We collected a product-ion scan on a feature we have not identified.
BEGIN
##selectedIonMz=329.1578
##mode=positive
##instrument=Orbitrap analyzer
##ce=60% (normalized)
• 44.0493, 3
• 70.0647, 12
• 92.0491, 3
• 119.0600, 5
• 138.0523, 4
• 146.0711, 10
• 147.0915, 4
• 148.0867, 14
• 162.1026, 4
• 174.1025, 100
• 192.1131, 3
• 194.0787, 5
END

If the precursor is [M+H]+, then M = 329.1578 - 1.0073 = 328.1505 Da.
Of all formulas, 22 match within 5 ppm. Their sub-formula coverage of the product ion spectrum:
C13H16N10O -1.0 ppm, 100%
C15H19F3N4O -1.7 ppm, 100%
C12H20N6O5 +3.1 ppm, 97%
C10H17FN10O2 -4.5 ppm, 100%
Coverage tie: C15H19F3N4O and C13H16N10O. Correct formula C15H19F3N4O, mass error -1.7 ppm, RDBE 7.
Consistent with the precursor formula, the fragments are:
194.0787 C8H11F3NO+, loss of C7H9N3
174.1025 C10H12N3+, loss of C5H8F3NO
162.1026 C9H12N3+, loss of C6H8F3NO
148.0867 C8H10N3+, loss of C7H10F3NO
146.0711 C8H8N3+, loss of C7H12F3NO
119.0600 C7H7N2+, loss of C8H13F3N2O
70.0647 C4H8N+, loss of C11H12F3N3O
Bond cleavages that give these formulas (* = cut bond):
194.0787 *CC(C*)N(C)C(=O)CCC(F)(F)F
174.1025 *C1CN(c2cc3c(nn2)CCC3)C1
162.1026 *CN(C*)c1cc2c(nn1)CCC2
119.0600 *c1cc2c(nn1)CCC2
We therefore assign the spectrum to FC(F)(F)CCC(=O)N(C)C1CN(c2cc3c(nn2)CCC3)C1, a compound of formula C15H19F3N4O.
